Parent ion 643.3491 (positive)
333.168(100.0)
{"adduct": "[2M+Na]+", "formula": "C18H22N4O", "instrument": "Bruker timsTOF Pro 2", "collision_energy": "20/40/60 eV combined", "ccs": "269.1"}
